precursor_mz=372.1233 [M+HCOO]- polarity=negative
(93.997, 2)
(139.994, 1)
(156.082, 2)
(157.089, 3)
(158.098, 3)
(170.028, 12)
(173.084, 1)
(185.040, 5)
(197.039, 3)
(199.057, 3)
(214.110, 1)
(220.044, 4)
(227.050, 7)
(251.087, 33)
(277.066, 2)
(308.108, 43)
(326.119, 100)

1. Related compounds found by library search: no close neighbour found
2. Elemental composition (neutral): C14H21N3O4S
3. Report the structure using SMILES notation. c1(N2CC(O)C(CC(=O)NC)C2)ccc(S(=O)(=O)NC)cc1
4. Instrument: Bruker timsTOF Pro 2
5. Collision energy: stepped 20/40/60 eV
6. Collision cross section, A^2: 192.0
